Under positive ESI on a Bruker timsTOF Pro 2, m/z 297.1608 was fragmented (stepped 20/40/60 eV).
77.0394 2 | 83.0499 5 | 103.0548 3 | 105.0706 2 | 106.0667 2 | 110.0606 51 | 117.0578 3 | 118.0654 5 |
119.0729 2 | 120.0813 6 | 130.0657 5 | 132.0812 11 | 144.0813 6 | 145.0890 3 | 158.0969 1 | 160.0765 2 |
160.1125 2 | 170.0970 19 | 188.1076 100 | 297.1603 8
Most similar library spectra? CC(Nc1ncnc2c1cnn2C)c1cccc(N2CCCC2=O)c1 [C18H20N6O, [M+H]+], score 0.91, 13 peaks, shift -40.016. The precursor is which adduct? [M+H-H2O]+. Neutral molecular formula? C18H22N2O3. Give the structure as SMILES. c1(N2CCCC2=O)cccc(C(C)NCc2ccc(CO)o2)c1.
